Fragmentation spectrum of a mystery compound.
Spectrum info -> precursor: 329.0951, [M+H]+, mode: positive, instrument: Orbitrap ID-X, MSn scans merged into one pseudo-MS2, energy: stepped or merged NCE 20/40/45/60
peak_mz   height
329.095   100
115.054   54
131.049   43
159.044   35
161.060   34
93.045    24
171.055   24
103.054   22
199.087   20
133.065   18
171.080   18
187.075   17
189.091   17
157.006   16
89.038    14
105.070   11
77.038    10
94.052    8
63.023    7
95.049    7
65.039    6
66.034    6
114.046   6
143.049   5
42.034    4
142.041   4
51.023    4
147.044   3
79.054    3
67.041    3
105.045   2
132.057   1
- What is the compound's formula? C17H16N2O3S
- Canonical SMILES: CCOc1ccc2cc(S(=O)(=O)Nc3ccncc3)ccc2c1
